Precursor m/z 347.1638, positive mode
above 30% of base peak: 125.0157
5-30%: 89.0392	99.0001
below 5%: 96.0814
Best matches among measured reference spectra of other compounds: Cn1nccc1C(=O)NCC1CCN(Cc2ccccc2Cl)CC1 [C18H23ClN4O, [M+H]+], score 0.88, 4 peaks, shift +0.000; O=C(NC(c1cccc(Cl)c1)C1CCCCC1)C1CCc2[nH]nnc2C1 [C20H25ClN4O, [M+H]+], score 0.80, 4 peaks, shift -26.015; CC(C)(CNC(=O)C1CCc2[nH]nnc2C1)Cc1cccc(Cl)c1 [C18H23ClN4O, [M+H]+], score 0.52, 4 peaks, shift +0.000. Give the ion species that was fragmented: [M+H]+. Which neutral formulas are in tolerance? C18H23ClN4O (+1.4 ppm), C15H27ClN4OS (-8.3 ppm), C24H20F2 (+9.3 ppm); 64 CHNOPSFCl formulas within 10 ppm. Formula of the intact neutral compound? C18H23ClN4O. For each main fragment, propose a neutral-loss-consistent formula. 125.0157 C7H6Cl+; 89.0392 C7H5+. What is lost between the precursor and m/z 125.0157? C11H18N4O. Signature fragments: 125.0157 = chlorobenzyl. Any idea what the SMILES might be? O=C(Cn1cccn1)NCC1CCN(Cc2ccccc2Cl)CC1. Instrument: Bruker timsTOF Pro 2. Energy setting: 60 eV. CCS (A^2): 182.2.
